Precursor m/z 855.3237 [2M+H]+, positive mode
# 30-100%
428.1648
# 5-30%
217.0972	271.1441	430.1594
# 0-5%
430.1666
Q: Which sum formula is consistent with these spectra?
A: C22H25N3O4S
Q: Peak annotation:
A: 271.1441 C16H19N2O2+; 217.0972 C12H13N2O2+
Q: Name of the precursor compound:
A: N-[1-(1-benzyl-2,5-dioxopyrrolidin-3-yl)piperidin-4-yl]benzenesulfonamide
Q: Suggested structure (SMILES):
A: c1ccccc1S(=O)(=O)NC1CCN(C2CC(=O)N(Cc3ccccc3)C2=O)CC1
Q: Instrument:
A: Bruker timsTOF Pro 2
Q: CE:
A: stepped 20/40/60 eV
Q: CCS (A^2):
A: 283.1
